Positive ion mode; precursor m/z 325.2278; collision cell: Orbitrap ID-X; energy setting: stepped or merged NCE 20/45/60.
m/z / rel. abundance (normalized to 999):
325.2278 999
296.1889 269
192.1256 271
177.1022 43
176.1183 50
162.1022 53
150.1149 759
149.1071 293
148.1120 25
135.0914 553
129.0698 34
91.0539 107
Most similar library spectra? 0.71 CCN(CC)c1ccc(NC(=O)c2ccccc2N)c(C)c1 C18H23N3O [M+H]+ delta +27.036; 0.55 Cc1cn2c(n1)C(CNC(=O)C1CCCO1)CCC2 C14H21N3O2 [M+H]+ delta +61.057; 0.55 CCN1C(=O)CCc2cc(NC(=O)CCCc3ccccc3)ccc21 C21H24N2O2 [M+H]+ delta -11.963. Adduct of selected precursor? [M+H]+. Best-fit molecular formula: C21H28N2O. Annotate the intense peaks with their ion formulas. 296.1889 C19H24N2O+, 192.1256 C11H16N2O+, 150.1149 C9H14N2+, 149.1071 C9H13N2+, 91.0539 C7H7+. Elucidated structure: c1(N(CC)CC)ccc(NC(=O)CCCc2ccccc2)c(C)c1.
